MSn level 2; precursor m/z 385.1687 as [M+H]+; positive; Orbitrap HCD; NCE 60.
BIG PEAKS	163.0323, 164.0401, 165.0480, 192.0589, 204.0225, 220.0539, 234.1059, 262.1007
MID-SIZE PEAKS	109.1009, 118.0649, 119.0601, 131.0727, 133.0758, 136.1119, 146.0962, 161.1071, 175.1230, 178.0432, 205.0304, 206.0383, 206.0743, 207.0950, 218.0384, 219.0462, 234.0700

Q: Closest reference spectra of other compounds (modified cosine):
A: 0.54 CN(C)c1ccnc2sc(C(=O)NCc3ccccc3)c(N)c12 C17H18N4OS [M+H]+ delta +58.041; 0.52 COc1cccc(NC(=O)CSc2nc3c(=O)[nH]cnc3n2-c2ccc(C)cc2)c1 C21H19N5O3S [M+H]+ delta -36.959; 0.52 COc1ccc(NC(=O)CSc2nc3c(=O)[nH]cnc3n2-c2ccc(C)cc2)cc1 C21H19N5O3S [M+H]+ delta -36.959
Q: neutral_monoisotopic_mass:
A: 384.1620
Q: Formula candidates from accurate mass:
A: C19H26ClFN2O3 (-0.5 ppm), C20H24N4O2S (-1.5 ppm), C13H26F5N2O3P (+3.4 ppm), C16H27ClF2N2O4 (-3.4 ppm), C14H30Cl2N6S (-4.0 ppm); 50 CHNOPSFCl formulas within 5 ppm
Q: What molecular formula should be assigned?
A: C20H24N4O2S
Q: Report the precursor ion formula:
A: C20H25N4O2S+
Q: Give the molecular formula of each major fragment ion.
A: 262.1007 C13H16N3OS+, 234.1059 C12H16N3S+, 220.0539 C10H10N3OS+, 192.0589 C9H10N3S+, 164.0401 C8H8N2S+
Q: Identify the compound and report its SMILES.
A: COc1ccccc1NC(=O)CSc1nnc2c(n1)C1(C)CCC2C1(C)C
